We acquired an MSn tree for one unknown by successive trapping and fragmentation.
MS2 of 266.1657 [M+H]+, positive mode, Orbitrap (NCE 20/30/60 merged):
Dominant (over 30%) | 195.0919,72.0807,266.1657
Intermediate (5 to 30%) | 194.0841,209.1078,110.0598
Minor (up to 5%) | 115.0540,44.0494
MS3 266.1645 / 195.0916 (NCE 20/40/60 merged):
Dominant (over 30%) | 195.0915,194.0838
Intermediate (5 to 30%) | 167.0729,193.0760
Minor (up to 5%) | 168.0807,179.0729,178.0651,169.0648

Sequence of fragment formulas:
C17H20N3+, minus C4H9N gives C13H11N2+
Predicted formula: C17H19N3
Class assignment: Piperazinoazepines
What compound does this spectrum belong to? mirtazapine
Resolved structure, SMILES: CN1CCN2c3ncccc3Cc3ccccc3C2C1
